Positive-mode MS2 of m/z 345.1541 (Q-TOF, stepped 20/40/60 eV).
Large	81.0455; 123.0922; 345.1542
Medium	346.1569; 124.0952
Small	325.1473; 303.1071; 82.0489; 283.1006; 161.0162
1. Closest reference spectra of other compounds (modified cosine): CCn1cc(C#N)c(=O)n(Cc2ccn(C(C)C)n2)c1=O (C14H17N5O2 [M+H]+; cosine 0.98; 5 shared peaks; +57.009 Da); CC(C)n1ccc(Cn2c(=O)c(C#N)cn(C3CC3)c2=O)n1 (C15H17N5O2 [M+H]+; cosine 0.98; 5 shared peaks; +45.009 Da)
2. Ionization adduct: [M+H]+
3. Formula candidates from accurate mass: C15H19F3N4O2 (+2.4 ppm), C14H24ClF3N2O2 (-3.0 ppm), C13H25FO9 (-4.2 ppm), C10H20ClF3N8 (+4.8 ppm), C17H22F2O5 (+9.6 ppm); 63 CHNOPSFCl formulas within 10 ppm
4. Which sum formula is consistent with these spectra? C15H19F3N4O2
5. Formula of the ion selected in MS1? C15H20F3N4O2+
6. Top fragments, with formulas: 325.1473 C15H19F2N4O2+, 303.1071 C12H14F3N4O2+, 123.0922 C7H11N2+
7. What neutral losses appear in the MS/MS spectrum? FH (hydrogen fluoride) to 325.1473; C3H6 (propene) to 303.1071
8. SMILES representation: CC(C)n1ccc(Cn2c(=O)c(C(F)(F)F)cn(C(C)C)c2=O)n1
